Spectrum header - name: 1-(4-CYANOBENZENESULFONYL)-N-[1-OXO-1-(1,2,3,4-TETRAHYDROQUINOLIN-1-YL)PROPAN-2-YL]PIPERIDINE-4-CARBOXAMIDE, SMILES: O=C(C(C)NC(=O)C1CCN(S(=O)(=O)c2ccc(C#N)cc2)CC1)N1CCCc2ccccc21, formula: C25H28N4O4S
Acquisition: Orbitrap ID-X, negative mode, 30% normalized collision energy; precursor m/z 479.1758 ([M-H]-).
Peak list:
pico 93.0015 intens. 96; pico 132.0819 intens. 263 = C9H10N-; pico 152.0722 intens. 67 = C8H10NO2-; pico 165.9969 intens. 324 = C7H4NO2S-; pico 181.0081 intens. 150 = C7H5N2O2S-; pico 185.1082 intens. 69 = C12H13N2-; pico 210.1040 intens. 419; pico 238.1351 intens. 981 = C15H16N3-; pico 282.1255 intens. 276; pico 346.0876 intens. 999
